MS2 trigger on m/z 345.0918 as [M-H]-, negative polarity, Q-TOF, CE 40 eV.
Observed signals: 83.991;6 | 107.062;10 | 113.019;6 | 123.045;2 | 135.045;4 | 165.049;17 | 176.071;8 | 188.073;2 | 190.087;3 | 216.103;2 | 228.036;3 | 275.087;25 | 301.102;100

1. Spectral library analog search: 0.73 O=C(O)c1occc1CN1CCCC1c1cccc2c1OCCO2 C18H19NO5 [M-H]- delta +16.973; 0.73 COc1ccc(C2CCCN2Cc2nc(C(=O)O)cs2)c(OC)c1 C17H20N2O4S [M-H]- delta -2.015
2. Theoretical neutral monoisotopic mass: 346.0987
3. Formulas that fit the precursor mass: C17H24ClFS2 (-0.4 ppm), C17H18N2O4S (+1.0 ppm), C15H20F2N2OS2 (+1.6 ppm), C13H17F2N4O3P (-4.5 ppm); 93 CHNOPSFCl formulas within 10 ppm
4. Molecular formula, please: C17H18N2O4S
5. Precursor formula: C17H17N2O4S-
6. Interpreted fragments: 301.102 C16H17N2O2S-; 275.087 C14H15N2O2S-; 165.049 C8H9N2S-
7. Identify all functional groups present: carboxylic acid; tertiary amine; benzene ring; pyrrolidine; thiazole
8. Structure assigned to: 2-{[2-(2,3-dihydro-1,4-benzodioxin-5-yl)pyrrolidin-1-yl]methyl}-1,3-thiazole-4-carboxylic acid
9. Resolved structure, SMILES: O=C(O)c1csc(CN2CCCC2c2cccc3c2OCCO3)n1
